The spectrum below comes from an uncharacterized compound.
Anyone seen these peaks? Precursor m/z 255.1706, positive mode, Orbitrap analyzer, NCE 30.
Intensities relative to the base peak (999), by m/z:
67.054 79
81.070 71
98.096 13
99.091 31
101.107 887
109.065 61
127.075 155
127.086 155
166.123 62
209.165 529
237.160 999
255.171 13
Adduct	[M+H]+
Fragments	237.160 C13H21N2O2+, 209.165 C12H21N2O+, 166.123 C10H16NO+, 127.086 C6H11N2O+, 127.075 C7H11O2+, 101.107 C5H13N2+, 81.070 C6H9+, 67.054 C5H7+
Formula	C13H22N2O3
Rdbe	4
Groups	carboxylic acid; amide; tertiary amine; piperazine
Smiles	O=C(O)C1(CC(=O)N2CCN(C)CC2)CCCC1
